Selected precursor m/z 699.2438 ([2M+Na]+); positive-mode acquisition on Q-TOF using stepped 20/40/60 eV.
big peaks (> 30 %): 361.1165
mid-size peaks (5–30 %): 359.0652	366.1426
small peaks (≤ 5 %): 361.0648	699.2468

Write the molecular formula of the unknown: C19H18N2O4
